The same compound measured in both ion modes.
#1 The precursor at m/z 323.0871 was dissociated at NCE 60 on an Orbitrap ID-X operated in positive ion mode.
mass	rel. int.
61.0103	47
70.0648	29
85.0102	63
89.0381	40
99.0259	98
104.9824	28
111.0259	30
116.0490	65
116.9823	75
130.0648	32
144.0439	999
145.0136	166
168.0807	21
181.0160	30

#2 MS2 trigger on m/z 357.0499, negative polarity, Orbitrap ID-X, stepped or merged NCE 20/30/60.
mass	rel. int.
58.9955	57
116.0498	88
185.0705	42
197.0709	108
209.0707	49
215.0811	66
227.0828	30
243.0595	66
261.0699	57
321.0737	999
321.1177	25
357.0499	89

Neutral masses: 322.0798 from 323.0871 as [M+H]+, 322.0805 from 357.0499 as [M+Cl]-.
{"formula": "C15H18N2O2S2", "fragments": "from the [M+H]+ precursor, 145.0136 C6H9S2+, 144.0439 C9H6NO+, 116.9823 C4H5S2+, 116.0490 C8H6N+, 99.0259 C5H7S+", "smiles": "O=C(NCC1(O)CSCCSC1)c1cc2ccccc2[nH]1"}
